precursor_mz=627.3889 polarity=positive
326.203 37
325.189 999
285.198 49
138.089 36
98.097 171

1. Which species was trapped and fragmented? [2M+Na]+
2. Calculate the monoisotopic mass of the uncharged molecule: 302.1994
3. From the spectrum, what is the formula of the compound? C18H26N2O2
4. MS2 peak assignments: 325.189 C18H26N2NaO2+; 285.198 C18H25N2O+; 98.097 C6H12N+
5. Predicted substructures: alcohol; urea; benzene ring; piperidine
6. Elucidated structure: CC1(O)CCCN(C(=O)NCC2(c3ccccc3)CCC2)C1
7. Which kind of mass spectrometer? Bruker timsTOF Pro 2
8. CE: 60 eV
9. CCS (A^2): 245.4
